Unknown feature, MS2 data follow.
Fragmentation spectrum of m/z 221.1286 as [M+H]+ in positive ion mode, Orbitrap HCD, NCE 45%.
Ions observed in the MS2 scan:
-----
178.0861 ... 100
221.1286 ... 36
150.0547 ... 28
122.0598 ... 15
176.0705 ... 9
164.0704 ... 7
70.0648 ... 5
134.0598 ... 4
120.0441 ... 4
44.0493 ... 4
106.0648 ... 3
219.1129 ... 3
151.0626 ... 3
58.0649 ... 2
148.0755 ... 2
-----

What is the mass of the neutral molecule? 220.1212
Label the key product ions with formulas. 178.0861 C10H12NO2+, 176.0705 C10H10NO2+, 164.0704 C9H10NO2+, 150.0547 C8H8NO2+, 122.0598 C7H8NO+
Interpret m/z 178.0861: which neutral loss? C2H5N
Molecular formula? C12H16N2O2
Assign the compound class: Organoheterocyclic compounds > Diazinanes > Piperazines
Putative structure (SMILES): C1CN(c2cccc3c2OCCO3)CCN1
So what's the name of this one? Eltoprazine
